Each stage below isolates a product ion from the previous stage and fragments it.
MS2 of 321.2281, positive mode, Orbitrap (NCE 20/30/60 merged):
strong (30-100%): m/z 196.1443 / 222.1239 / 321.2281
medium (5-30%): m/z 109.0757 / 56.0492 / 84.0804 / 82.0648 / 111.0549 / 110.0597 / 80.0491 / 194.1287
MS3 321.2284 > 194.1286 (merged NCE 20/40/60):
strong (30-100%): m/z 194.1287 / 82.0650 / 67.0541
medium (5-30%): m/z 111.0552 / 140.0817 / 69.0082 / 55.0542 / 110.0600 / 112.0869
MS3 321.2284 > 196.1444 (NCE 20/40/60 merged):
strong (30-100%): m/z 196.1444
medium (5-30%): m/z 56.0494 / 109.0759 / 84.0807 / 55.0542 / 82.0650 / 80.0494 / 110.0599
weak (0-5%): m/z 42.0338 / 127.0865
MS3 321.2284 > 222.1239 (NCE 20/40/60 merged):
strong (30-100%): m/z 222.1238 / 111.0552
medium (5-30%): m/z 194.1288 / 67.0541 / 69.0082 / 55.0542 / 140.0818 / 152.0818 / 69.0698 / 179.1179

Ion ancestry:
C17H29N4O2+ -(C7H13NO)-> C10H16N3O+
C17H29N4O2+ -(C7H11NO)-> C10H18N3O+
C17H29N4O2+ -(C6H13N)-> C11H16N3O2+
Which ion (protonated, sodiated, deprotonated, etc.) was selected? [M+H]+. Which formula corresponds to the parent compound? C17H28N4O2. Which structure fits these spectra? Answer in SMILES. C1CCCC(NC(=O)N2CCC(c3nnc(C(C)C)o3)CC2)C1.
